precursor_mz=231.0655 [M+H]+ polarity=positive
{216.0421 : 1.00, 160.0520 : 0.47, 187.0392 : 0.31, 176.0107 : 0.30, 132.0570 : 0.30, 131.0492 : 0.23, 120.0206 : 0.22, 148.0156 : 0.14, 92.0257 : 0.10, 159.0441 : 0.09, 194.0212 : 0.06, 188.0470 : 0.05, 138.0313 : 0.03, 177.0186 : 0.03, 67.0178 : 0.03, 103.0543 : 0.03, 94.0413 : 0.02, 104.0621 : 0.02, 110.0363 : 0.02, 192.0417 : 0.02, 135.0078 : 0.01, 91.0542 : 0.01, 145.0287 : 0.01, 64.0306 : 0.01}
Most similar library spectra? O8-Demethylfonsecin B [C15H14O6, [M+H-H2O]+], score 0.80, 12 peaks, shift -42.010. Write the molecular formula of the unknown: C13H10O4. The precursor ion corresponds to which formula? C13H11O4+. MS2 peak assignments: 216.0421 C12H8O4+, 188.0470 C11H8O3+, 187.0392 C11H7O3+, 159.0441 C10H7O2+. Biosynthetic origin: Polyketides; Chromanes; Chromones. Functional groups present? methoxy, benzene ring, furan. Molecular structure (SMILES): COc1c2ccoc2cc2oc(C)cc(=O)c12. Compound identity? Visnagin. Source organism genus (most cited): Ammi. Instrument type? Orbitrap ID-X. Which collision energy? 60% (normalized).
